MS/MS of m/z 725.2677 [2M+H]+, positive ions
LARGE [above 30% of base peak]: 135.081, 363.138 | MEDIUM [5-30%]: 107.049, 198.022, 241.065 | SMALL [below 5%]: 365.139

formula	C18H22N2O4S
fragments	198.022 C8H8NO3S+; 135.081 C9H11O+; 107.049 C7H7O+
groups	amide; sulfonamide; benzene ring
smiles	O=S(=O)(NC)c1cccc(C(=O)N(C)Cc2ccc(OCC)cc2)c1
instrument	Bruker timsTOF Pro 2
collision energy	20/40/60 eV combined
ccs	261.1
